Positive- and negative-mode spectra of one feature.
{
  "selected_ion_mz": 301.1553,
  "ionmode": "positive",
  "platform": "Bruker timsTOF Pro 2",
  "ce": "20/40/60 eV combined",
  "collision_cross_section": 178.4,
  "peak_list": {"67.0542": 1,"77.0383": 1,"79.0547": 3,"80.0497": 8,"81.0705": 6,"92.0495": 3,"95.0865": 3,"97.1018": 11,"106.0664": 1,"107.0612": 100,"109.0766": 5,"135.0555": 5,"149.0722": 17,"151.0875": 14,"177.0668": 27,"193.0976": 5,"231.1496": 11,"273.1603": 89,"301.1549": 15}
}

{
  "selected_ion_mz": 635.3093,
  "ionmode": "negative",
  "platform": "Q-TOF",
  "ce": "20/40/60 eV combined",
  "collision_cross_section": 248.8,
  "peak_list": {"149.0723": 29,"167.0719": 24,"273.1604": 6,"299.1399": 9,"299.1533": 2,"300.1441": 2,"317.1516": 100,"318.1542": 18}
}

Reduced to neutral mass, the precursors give 318.1586 from 301.1553 as [M+H-H2O]+, 318.1583 from 635.3093 as [2M-H]-.
FORMULA	C17H22N2O4
FRAGMENTS	from the [2M-H]- precursor, 317.1516 C17H21N2O4-; 299.1399 C17H19N2O3-; 273.1604 C16H21N2O2-; 167.0719 C9H11O3-; 149.0723 C8H9N2O-
SMILES	CC(=O)Nc1ccc(NC(=O)CC2(C(=O)O)CCCCC2)cc1
